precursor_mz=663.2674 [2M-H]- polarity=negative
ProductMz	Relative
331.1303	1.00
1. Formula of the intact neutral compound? C17H20N2O5
2. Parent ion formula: C34H39N4O10-
3. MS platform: Bruker timsTOF Pro 2
4. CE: 40 eV
5. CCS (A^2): 243.4
